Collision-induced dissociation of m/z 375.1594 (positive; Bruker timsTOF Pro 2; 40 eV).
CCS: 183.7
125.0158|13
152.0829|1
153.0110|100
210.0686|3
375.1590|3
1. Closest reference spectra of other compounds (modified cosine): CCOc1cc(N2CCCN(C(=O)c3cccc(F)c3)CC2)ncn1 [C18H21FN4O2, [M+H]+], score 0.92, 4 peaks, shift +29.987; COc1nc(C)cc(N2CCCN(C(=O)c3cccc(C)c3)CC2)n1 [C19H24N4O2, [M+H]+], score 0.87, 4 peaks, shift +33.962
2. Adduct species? [M+H]+
3. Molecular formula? C19H23ClN4O2
4. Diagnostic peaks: 125.0158 = chlorobenzyl
5. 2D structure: CCOc1ccnc(N2CCCN(C(=O)c3ccc(C)c(Cl)c3)CC2)n1
